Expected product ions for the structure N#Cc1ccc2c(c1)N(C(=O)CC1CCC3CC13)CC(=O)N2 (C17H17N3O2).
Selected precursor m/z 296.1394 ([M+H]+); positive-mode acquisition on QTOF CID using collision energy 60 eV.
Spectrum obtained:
Ion m/z, INTENSITY
81.071, 1.00
79.055, 0.63
144.057, 0.40
117.045, 0.15
95.087, 0.13
77.040, 0.12
146.073, 0.10
90.034, 0.06
